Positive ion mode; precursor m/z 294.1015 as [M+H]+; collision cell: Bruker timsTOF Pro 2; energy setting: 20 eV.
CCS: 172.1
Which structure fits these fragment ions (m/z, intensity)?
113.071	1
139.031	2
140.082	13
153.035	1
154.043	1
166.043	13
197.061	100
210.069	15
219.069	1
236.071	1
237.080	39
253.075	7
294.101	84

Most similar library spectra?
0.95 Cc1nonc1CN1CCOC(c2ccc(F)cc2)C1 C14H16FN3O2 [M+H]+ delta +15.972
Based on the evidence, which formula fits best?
C14H16ClN3O2
Annotate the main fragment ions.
210.069 C11H13ClNO+; 166.043 C9H9ClN+; 140.082 C6H10N3O+
What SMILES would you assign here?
Cc1nonc1CN1CCOC(c2ccc(Cl)cc2)C1
